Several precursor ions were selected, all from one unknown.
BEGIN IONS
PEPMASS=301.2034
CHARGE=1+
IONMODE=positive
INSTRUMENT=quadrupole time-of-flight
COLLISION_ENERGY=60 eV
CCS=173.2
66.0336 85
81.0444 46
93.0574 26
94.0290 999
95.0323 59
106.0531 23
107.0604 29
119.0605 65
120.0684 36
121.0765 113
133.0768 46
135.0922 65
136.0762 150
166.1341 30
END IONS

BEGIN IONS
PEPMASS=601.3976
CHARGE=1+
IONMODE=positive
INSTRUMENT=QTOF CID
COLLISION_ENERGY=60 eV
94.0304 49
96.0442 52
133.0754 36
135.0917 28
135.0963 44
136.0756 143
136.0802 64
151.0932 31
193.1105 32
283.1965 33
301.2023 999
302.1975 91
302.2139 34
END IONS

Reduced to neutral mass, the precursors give 300.1961 from 301.2034 as [M+H]+; 300.1952 from 601.3976 as [2M+H]+.
1. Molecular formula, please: C17H24N4O
2. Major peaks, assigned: from the [2M+H]+ precursor, 301.2023 C17H25N4O+, 136.0756 C8H10NO+, 133.0754 C8H9N2+, 96.0442 C5H6NO+, 94.0304 C5H4NO+
3. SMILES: CC(C)n1cccc1C(=O)N(C)CC1CCc2nccn2C1
